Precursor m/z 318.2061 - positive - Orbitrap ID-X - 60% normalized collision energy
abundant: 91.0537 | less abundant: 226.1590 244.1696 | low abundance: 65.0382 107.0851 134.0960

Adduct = [M+H]+
Neutral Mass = 317.1991
Formula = C19H27NO3
Fragments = 244.1696 C16H22NO+, 226.1590 C16H20N+, 91.0537 C7H7+
Groups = ester, alcohol, tertiary amine, benzene ring, piperidine
Smiles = CCOC(=O)C12CCC(O)CC1CCN(Cc1ccccc1)C2
Name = ethyl 2-benzyl-6-hydroxyoctahydro-8a(1H)-isoquinolinecarboxylate
